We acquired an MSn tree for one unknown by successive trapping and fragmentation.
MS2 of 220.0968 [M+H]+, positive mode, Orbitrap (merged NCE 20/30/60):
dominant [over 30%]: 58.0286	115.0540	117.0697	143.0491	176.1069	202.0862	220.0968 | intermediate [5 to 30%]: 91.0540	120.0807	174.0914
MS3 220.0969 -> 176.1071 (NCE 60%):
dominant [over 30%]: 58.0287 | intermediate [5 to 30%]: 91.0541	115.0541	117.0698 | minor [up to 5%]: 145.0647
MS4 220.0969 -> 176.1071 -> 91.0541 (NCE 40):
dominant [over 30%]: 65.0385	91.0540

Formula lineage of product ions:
C12H14NO3+ -(CO2)-> C11H14NO+ -(C4H7NO)-> C7H7+
1. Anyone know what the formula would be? C12H13NO3
2. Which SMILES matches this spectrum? CN1C(=O)CC(C(=O)O)C1c1ccccc1
